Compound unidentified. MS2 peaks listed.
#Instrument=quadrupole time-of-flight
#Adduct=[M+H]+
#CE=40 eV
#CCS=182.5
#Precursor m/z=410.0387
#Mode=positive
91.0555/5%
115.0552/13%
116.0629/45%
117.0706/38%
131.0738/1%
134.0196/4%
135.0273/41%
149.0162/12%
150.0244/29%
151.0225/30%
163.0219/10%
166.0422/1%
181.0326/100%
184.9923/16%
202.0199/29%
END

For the [M+H]+ case the neutral comes to 410.0387 - 1.0073 = 409.0314 Da.
238 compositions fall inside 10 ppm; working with C19H17Cl2NO3S (+2.0 ppm; RDBE 11).
Annotated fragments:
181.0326 C9H9O2S+, loss of C10H9Cl2NO
151.0225 C8H7OS+, loss of C11H11Cl2NO2
135.0273 C8H7S+, loss of C11H11Cl2NO3
117.0706 C9H9+, loss of C10H9Cl2NO3S
116.0629 C9H8+, loss of C10H10Cl2NO3S
Fragments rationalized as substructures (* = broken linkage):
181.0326 *C1CCS(=O)(=O)c2ccccc21
This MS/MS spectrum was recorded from O=C(NC1(c2c(Cl)cccc2Cl)CC1)C1CCS(=O)(=O)c2ccccc21, which has the formula C19H17Cl2NO3S.
